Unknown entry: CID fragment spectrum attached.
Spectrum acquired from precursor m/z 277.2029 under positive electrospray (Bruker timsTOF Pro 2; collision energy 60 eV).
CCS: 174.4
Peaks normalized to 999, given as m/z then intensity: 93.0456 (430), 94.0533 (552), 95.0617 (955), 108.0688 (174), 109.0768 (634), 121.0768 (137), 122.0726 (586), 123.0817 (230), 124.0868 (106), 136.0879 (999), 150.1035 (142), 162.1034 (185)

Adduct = [M+H]+
Neutral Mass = 276.1950
Formula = C15H24N4O
Smiles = Cc1nccc(N2CCN(CCC3CCCO3)CC2)n1
Name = 2-methyl-4-{4-[2-(oxolan-2-yl)ethyl]piperazin-1-yl}pyrimidine
